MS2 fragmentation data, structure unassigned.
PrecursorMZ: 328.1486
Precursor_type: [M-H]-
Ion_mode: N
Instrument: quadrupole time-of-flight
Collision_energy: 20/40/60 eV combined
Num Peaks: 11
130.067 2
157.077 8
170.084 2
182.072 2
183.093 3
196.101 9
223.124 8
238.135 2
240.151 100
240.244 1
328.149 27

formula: C18H23N3OS
smiles: CSCC(=O)N1CCCCC1c1nc(-c2ccc(C)cc2)c[nH]1
